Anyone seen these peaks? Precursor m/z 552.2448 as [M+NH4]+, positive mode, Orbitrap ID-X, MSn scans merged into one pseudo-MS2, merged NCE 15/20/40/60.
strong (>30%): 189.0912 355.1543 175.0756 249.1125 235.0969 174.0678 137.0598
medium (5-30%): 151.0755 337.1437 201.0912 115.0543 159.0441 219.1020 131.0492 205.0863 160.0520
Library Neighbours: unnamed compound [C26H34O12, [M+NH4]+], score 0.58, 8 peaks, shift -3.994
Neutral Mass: 534.2101
Formula: C27H34O11
Fragments: 355.1543 C21H23O5+; 249.1125 C14H17O4+; 235.0969 C13H15O4+; 189.0912 C12H13O2+; 175.0756 C11H11O2+; 174.0678 C11H10O2+; 151.0755 C9H11O2+; 137.0598 C8H9O2+
Class: Lignan glycosides
Np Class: Shikimates and Phenylpropanoids > Lignans
Groups: alcohol, methoxy, glycoside, benzene ring
Smiles: COc1ccc(C2OCC3C(c4ccc(OC5OC(CO)C(O)C(O)C5O)c(OC)c4)OCC23)cc1OC
Name: Phillyrin
